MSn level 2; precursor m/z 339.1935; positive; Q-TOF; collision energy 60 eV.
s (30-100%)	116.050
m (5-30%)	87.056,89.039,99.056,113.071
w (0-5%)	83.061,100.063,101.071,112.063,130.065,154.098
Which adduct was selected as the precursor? [M+H]+
Neutral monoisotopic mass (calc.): 338.1855
Proposed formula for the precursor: C18H23N6O+
Annotate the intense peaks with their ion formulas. 116.050 C8H6N+, 113.071 C5H9N2O+, 101.071 C4H9N2O+, 99.056 C4H7N2O+, 89.039 C7H5+, 87.056 C3H7N2O+
Which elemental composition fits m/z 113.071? C5H9N2O+
What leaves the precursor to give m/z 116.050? C10H17N5O
Which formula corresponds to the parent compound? C18H22N6O
double_bond_equivalents: 11
Contained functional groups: tertiary amine, nitrile, urea, benzene ring, piperazine, imidazole
Assigned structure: N#Cc1ccc(CN2CCN(C(=O)NCCn3ccnc3)CC2)cc1
Assigned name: 4-[(4-cyanophenyl)methyl]-N-[2-(1H-imidazol-1-yl)ethyl]piperazine-1-carboxamide
